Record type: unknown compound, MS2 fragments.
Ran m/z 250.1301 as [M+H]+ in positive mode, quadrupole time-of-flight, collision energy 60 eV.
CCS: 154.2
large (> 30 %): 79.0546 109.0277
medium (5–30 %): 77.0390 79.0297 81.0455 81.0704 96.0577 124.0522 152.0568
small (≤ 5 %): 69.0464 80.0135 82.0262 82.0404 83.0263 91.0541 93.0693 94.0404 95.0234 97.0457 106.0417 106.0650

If [M+H]+ is correct, the neutral compound is 250.1301 - 1.0073 = 249.1228 Da.
8 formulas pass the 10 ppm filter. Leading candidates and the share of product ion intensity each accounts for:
C11H15N5O2 +1.0 ppm, 99%
C8H16FN5O3 -3.6 ppm, 46%
C6H16ClN9 +4.4 ppm, 85%
C9H20N3O3P -5.6 ppm, 48%
C10H20ClN3O2 -6.3 ppm, 21%
Most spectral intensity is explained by C11H15N5O2; it sits at +1.0 ppm with RDBE 7.
Interpretation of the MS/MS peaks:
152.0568 C5H6N5O+, loss of C6H10O
81.0704 C6H9+, loss of C5H7N5O2
79.0546 C6H7+, loss of C5H9N5O2
Product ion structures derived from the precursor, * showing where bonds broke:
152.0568 *n1cnc2c(nnn2C)c1=O
81.0704 *CC1(*)CCCC1
79.0546 *CC1(*)CCCC1
With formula C11H15N5O2, the structure that explains the spectrum is Cn1nnc2c(=O)n(CC3(O)CCCC3)cnc21.
